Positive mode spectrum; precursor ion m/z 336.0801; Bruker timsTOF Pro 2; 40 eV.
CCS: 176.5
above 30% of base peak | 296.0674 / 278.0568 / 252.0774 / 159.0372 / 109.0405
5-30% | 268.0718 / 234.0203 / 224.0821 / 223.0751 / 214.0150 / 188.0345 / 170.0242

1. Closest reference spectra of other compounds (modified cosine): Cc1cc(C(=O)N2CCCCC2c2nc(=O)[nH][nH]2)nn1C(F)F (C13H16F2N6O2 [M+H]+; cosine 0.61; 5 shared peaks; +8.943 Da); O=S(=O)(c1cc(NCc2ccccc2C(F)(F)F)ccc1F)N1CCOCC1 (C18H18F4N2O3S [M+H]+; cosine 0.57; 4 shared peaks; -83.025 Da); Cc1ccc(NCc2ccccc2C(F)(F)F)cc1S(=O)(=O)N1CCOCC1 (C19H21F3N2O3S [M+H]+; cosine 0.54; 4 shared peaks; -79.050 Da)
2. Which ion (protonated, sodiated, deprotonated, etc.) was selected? [M+H]+
3. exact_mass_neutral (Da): 335.0718
4. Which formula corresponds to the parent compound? C15H11F2N3O4
5. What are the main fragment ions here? 296.0674 C15H10N3O4+; 224.0821 C13H10N3O+; 159.0372 C6H5F2N2O+
6. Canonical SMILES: Cn1ncc(C(=O)Nc2ccc3oc(C(=O)O)cc3c2)c1C(F)F
7. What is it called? 5-[5-(difluoromethyl)-1-methyl-1H-pyrazole-4-amido]-1-benzofuran-2-carboxylic acid
